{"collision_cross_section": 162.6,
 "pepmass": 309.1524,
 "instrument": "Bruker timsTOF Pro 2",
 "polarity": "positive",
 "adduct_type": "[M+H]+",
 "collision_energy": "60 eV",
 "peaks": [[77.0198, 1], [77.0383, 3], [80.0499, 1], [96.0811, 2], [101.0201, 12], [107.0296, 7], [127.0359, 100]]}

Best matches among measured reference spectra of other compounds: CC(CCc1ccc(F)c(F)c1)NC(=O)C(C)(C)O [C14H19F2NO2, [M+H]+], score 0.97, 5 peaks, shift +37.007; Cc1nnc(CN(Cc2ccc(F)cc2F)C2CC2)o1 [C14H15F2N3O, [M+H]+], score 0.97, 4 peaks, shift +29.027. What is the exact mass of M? 308.1449. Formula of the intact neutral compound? C15H18F2N4O. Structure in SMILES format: c1(CN2CCCC(O)(Cn3ccnn3)C2)cccc(F)c1F. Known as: 1-[(2,3-difluorophenyl)methyl]-3-[(1H-1,2,3-triazol-1-yl)methyl]piperidin-3-ol.
